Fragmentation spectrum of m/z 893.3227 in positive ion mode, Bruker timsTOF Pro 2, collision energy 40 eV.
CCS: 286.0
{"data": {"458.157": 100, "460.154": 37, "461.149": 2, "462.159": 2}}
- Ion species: [2M+Na]+
- what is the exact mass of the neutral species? 435.1673
- Best-fit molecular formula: C20H26ClN5O4
- How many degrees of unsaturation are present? 10
